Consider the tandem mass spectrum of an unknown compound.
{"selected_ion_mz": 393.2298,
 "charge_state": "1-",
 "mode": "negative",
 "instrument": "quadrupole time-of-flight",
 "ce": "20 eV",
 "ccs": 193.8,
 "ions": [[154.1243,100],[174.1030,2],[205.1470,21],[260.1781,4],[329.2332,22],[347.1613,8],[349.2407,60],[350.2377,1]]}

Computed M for [M-H]-: 393.2298 + 1.0073 = 394.2371
Of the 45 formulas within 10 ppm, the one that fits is C20H31FN4O3 (-2.4 ppm, RDBE 7).
Peak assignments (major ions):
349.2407 C19H30FN4O-, loss of carbon dioxide (CO2)
329.2332 C19H29N4O-, loss of CHFO2
154.1243 C9H16NO-, loss of C11H14FN3O2
Our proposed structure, CN(CC1CC(F)CN1Cc1nccn1C)C(=O)C1(C(=O)O)CCCCCC1, matches the formula C20H31FN4O3.
